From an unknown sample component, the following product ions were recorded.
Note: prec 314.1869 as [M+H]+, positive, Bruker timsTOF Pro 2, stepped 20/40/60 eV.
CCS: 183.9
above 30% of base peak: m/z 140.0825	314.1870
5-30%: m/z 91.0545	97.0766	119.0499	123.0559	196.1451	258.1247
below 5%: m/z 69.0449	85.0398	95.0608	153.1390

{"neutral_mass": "313.1790", "neutral_losses": "C4H8 (butene) to 258.1247", "diagnostic_ions": "91.0545 = benzyl/tropylium", "formula": "C18H23N3O2", "smiles": "CCc1c(C(=O)NC2COc3ccccc32)cnn1CC(C)C", "name": "N-(2,3-dihydro-1-benzofuran-3-yl)-5-ethyl-1-(2-methylpropyl)-1H-pyrazole-4-carboxamide"}
